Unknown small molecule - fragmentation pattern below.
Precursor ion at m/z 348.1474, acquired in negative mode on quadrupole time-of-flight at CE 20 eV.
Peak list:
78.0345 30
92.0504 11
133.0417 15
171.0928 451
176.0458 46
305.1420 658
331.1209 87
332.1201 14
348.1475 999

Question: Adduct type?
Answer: [M-H]-
Question: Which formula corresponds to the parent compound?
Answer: C19H19N5O2
Question: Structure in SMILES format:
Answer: N(C(N)=O)c1cccc(NC(=O)c2cnn(-c3ccccc3)c2CC)c1
Question: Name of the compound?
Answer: N-[3-(carbamoylamino)phenyl]-5-ethyl-1-phenyl-1H-pyrazole-4-carboxamide
